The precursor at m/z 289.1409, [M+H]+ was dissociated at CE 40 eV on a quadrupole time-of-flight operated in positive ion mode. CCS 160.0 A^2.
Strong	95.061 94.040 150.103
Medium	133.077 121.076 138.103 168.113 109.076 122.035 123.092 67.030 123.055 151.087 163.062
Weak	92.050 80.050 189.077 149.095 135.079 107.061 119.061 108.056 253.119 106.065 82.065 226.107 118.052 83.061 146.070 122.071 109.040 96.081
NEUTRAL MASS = 288.1335
PRECURSOR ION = C13H17N6O2+
FRAGMENTS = 150.103 C8H12N3+; 133.077 C8H9N2+; 121.076 C7H9N2+; 95.061 C5H7N2+; 94.040 C4H4N3+
FORMULA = C13H16N6O2
RDBE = 9
GROUPS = amide, aniline nitrogen, pyrazole
SMILES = Cn1cc(C2OCCC2NC(=O)c2nccnc2N)cn1
